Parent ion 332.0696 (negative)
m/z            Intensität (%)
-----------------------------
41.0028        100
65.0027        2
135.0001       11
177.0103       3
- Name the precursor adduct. [M-H]-
- Possible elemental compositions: C8H18ClFN5O4P (-0.1 ppm), C17H16ClNO4 (+0.3 ppm), C21H10F3N (+1.0 ppm), C15H12FN3O5 (+2.3 ppm), C18H12ClN5 (-3.7 ppm); 38 CHNOPSFCl formulas within 5 ppm
- Neutral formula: C17H16ClNO4
- Main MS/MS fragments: 41.0028 C2HO-
- Anyone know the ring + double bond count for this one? 10
- Write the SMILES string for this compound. o1c(C(=O)N2CCCC(C(=O)O)C2)ccc1-c1ccccc1Cl
- Name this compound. 1-[5-(2-chlorophenyl)furan-2-carbonyl]piperidine-3-carboxylic acid
- Instrument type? Orbitrap ID-X
- Energy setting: NCE 60
